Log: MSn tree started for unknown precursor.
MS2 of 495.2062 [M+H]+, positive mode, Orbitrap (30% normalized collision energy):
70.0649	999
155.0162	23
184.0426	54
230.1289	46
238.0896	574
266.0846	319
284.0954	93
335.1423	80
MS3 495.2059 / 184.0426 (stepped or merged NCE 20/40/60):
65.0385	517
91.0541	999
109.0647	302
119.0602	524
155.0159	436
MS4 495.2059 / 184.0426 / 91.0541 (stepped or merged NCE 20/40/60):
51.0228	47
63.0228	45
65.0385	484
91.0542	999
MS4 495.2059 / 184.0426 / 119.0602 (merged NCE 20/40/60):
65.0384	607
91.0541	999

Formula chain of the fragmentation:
C26H31N4O4S+, minus C18H21N3O2 gives C8H10NO2S+, minus CH3NO2S gives C7H7+
{"formula": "C26H30N4O4S", "name": "1-(4-METHYLBENZENESULFONYL)-3-{2-[3-(2-METHYLPHENYL)-1,2,4-OXADIAZOL-5-YL]PYRROLIDINE-1-CARBONYL}PIPERIDINE", "smiles": "c1(S(=O)(=O)N2CCCC(C(=O)N3CCCC3c3nc(-c4ccccc4C)no3)C2)ccc(C)cc1"}
